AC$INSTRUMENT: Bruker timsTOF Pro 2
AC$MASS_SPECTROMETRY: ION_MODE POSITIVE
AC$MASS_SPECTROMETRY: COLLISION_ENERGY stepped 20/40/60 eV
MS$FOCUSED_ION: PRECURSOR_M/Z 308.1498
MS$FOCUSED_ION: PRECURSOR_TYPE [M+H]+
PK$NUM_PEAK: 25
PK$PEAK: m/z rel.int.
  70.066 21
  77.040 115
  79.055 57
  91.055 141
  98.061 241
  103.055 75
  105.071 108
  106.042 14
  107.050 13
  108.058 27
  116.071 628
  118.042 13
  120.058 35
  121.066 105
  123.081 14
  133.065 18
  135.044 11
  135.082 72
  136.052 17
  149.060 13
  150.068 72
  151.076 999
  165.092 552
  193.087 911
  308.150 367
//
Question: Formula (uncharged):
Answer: C16H21NO5
Question: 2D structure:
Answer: COc1cc(CCC(=O)N2CCC(C(=O)O)C2)cc(OC)c1
